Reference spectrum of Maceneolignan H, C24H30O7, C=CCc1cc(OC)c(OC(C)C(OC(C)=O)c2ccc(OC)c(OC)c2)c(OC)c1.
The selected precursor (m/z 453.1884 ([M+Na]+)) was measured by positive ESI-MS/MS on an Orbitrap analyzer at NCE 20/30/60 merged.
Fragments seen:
strong (>30%): 193.0863 [C11H13O3+]
medium (5-30%): 105.0697 [C8H9+] 118.0412 [C8H6O+] 124.0517 [C7H8O2+] 133.0647 [C9H9O+] 150.0676 [C9H10O2+] 165.0912 [C10H13O2+] 393.1683 [C22H26NaO5+]
